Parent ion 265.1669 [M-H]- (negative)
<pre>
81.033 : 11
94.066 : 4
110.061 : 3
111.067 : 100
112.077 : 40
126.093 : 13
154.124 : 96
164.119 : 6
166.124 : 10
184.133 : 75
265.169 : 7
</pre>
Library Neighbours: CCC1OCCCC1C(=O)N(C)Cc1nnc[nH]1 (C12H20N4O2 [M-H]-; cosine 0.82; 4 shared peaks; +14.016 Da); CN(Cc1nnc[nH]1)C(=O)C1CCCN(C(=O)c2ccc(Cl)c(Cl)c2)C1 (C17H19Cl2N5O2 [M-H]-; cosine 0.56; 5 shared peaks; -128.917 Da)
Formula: C13H22N4O2
Fragments: 184.133 C10H18NO2-; 166.124 C10H16NO-; 154.124 C9H16NO-; 126.093 C7H12NO-; 112.077 C6H10NO-; 111.067 C4H7N4-; 94.066 C6H8N-; 81.033 C5H5O-
Groups: amide
Smiles: c1nnc(CN(C)C(=O)C2CCCOC2C(C)C)[nH]1
Instrument: Bruker timsTOF Pro 2
Collision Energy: 40 eV
Ccs: 165.3
